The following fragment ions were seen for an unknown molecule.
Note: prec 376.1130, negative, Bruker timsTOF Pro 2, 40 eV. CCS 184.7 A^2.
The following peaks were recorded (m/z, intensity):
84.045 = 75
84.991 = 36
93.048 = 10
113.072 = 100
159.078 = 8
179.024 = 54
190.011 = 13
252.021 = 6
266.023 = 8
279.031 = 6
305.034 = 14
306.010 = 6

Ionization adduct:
[M+HCOO]-
Elemental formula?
C14H16F3N3O3
Best-matching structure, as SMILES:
CC(=O)NC1CN(C(=O)NCc2cccc(OC(F)(F)F)c2)C1
Name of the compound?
3-acetamido-N-{[3-(trifluoromethoxy)phenyl]methyl}azetidine-1-carboxamide
